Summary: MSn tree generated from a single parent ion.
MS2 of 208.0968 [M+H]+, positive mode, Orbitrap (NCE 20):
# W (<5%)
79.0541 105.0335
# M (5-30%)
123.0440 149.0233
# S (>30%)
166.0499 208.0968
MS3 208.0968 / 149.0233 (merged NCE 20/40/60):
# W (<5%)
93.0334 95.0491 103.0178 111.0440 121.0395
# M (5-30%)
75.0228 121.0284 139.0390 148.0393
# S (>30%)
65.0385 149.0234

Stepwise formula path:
C11H14NO3+, minus C3H9N gives C8H5O3+
Question: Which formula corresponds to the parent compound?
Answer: C11H13NO3
Question: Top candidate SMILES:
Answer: CC(C)NC(=O)c1ccc(C(=O)O)cc1
Question: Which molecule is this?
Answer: N-Isopropylterephthalamic acid
